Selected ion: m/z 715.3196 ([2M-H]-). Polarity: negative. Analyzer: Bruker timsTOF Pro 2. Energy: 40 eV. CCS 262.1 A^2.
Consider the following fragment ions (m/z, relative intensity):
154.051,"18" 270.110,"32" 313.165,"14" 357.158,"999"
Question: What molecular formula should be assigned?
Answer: C18H22N4O4
Question: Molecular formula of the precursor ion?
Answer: C36H43N8O8-
Question: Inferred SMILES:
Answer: Cc1c(C(=O)N2CCCC2C(=O)O)nnn1-c1ccc(OC(C)C)cc1
